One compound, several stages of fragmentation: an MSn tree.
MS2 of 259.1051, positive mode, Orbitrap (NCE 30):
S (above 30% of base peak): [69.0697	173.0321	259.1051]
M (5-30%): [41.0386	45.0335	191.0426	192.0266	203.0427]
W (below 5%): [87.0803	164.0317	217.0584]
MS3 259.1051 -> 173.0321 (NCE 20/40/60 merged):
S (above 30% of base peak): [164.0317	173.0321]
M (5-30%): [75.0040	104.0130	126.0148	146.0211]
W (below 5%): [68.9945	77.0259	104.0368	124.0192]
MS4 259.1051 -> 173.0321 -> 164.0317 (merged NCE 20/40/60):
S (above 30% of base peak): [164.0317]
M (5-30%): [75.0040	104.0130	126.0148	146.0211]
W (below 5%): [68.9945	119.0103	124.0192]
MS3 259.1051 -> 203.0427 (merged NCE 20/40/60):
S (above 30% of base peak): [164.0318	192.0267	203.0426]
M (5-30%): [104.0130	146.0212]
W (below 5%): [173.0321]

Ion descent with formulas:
C12H14F3N2O+ -(C5H10O)-> C7H4F3N2+
C12H14F3N2O+ -(C4H8)-> C8H6F3N2O+
Which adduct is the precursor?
[M+H]+
What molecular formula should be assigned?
C12H13F3N2O
Elucidated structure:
CC(C)C1COC(c2ccc(C(F)(F)F)cn2)=N1
